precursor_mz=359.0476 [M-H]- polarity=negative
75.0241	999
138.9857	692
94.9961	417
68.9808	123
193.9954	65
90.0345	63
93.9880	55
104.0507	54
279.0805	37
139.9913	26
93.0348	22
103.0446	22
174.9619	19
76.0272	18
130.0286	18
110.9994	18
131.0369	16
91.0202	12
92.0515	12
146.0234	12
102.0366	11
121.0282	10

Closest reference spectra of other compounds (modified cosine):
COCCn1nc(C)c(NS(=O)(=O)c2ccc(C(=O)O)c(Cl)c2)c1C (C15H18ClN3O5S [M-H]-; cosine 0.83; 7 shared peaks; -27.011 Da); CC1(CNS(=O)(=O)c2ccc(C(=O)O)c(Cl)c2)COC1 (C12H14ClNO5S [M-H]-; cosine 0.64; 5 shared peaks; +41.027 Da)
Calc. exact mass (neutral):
360.0547
Elemental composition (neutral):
C14H17ClN2O5S
Give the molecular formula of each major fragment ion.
279.0805 C13H15N2O3S-, 138.9857 C6H3O2S-, 75.0241 C6H3-
Putative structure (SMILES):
O=C(O)c1ccc(S(=O)(=O)NCC(=O)N2CCCCC2)cc1Cl
Which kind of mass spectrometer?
Bruker timsTOF Pro 2
Energy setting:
60 eV
Collision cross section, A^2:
172.1
